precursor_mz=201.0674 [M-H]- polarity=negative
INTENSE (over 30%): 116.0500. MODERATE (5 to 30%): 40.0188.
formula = C11H10N2O2
smiles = Cc1ccn(-c2ccccc2C(=O)O)n1
instrument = Orbitrap ID-X
collision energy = 60% (normalized)
